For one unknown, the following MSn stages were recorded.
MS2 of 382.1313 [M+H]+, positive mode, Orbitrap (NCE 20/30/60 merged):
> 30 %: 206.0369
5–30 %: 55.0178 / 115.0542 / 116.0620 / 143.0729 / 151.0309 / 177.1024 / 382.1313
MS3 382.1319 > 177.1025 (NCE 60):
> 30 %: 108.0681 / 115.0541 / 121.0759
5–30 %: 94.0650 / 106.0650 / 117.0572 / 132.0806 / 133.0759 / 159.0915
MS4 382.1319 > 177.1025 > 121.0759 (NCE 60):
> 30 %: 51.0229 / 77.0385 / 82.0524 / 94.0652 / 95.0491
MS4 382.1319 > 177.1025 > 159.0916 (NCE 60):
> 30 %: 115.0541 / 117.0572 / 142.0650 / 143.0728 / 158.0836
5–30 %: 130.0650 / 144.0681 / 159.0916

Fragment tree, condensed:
C21H21ClN3O2+ -(C11H8ClNO)-> C10H13N2O+ -(C3H4O)-> C7H9N2+
C21H21ClN3O2+ -(C11H8ClNO)-> C10H13N2O+ -(H2O)-> C10H11N2+
What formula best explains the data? C21H20ClN3O2
Proposed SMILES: CC(Nc1ccc2c(c1)CCCC(=O)N2)c1ncc(-c2ccc(Cl)cc2)o1
